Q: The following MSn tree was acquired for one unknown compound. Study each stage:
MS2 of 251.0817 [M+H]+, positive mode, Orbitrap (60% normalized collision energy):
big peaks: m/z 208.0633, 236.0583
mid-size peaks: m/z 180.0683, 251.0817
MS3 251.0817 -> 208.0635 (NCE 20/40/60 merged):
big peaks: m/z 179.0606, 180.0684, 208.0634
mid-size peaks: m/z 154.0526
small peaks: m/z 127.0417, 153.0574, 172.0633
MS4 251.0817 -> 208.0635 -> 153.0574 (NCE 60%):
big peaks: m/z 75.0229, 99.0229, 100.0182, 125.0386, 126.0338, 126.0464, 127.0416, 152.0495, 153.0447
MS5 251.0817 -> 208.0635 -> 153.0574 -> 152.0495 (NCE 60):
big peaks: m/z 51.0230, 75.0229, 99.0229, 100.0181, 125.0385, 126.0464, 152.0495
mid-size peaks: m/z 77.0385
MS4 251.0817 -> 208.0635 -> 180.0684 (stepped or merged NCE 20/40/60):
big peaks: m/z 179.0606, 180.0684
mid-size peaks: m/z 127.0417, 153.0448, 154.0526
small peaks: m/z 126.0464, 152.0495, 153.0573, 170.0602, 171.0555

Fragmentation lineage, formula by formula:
C15H11N2O2+ -(C2H3O)-> C13H8N2O+ -(C2HNO)-> C11H7N+ -(H)-> C11H6N+
C15H11N2O2+ -(C2H3O)-> C13H8N2O+ -(CO)-> C12H8N2+
1. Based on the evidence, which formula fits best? C15H10N2O2
2. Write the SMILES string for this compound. COc1ccc2c3ccnc4ccc(=O)n(c2c1)c43
3. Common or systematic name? 9-Methoxycanthin-6-one
